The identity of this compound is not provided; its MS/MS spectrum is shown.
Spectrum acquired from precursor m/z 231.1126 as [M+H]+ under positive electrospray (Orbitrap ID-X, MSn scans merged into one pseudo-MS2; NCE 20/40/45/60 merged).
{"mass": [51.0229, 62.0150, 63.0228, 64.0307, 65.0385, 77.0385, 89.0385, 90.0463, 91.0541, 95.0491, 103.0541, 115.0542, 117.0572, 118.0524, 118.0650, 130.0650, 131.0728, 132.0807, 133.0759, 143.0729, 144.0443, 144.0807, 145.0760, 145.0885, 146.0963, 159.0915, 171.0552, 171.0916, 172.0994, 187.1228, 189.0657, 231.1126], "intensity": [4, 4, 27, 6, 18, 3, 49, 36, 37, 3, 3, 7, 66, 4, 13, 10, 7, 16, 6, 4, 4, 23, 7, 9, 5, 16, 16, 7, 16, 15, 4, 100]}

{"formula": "C13H14N2O2", "smiles": "CCc1c(C(=O)O)cnn1-c1ccccc1C"}
